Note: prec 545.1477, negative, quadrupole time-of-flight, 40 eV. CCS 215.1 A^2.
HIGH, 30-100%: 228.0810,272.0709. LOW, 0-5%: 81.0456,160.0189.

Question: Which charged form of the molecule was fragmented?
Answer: [2M-H]-
Question: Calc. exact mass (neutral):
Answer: 273.0783
Question: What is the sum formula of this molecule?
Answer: C10H15N3O4S
Question: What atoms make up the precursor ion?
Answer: C20H29N6O8S2-
Question: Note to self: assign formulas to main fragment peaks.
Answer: 272.0709 C10H14N3O4S-, 228.0810 C9H14N3O2S-
Question: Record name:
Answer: 1-[(1-methyl-1H-pyrazol-4-yl)sulfonyl]piperidine-3-carboxylic acid
Question: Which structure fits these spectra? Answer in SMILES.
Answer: c1c(S(=O)(=O)N2CCCC(C(=O)O)C2)cnn1C
